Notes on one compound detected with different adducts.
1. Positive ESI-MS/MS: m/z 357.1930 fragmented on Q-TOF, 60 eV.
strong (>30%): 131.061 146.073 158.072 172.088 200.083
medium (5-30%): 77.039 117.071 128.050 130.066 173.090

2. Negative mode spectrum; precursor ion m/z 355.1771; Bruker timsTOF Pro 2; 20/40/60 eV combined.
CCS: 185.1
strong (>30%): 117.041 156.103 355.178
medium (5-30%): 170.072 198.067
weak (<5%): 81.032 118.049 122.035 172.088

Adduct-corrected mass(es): 356.1857 from 357.1930 as [M+H]+, 356.1844 from 355.1771 as [M-H]-.
- Proposed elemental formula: C19H24N4O3
- Main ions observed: from the [M+H]+ precursor, 200.083 C11H10N3O+; 172.088 C10H10N3+; 158.072 C9H8N3+; 146.073 C8H8N3+; 77.039 C6H5+
- Report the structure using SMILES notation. n1cn(-c2ccccc2)c(CCC(=O)N2CCCC(CCC(=O)O)C2)n1
